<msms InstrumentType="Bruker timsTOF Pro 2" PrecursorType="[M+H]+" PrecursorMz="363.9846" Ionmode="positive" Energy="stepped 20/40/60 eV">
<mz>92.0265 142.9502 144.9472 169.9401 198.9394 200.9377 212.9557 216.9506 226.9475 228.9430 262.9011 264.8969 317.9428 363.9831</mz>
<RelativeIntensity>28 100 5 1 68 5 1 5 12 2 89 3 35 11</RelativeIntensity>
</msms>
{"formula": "C12H14BrNO5S", "smiles": "CCOC1CN(S(=O)(=O)c2ccc(C(=O)O)c(Br)c2)C1"}
